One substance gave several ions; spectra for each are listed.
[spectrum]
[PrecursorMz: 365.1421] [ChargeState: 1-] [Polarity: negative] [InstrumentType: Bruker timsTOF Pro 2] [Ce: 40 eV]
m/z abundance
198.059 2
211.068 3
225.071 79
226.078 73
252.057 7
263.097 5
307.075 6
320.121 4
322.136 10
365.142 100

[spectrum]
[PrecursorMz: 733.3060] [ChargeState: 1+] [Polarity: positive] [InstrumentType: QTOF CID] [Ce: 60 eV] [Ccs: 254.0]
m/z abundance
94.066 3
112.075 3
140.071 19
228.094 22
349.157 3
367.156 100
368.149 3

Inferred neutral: 366.1494 from 365.1421 as [M-H]-, 366.1494 from 733.3060 as [2M+H]+
FORMULA: C20H19FN4O2
FRAGMENTS: from the [2M+H]+ precursor, 367.156 C20H20FN4O2+, 228.094 C13H11FN3+, 140.071 C7H10NO2+
NAME: N-[4-(5-fluoro-1H-1,3-benzodiazol-2-yl)phenyl]-1-methyl-2-oxopiperidine-4-carboxamide
SMILES: CN1CCC(C(=O)Nc2ccc(-c3nc4cc(F)ccc4[nH]3)cc2)CC1=O
